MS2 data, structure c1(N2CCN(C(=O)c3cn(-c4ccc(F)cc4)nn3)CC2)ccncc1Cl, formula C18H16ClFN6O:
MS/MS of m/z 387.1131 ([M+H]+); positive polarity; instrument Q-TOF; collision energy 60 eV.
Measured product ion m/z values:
95.0296  21
107.0298  24
127.0189  33
129.0229  15
134.0410  100
141.0222  28
155.0381  35
162.0357  67
Collision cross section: 197.0
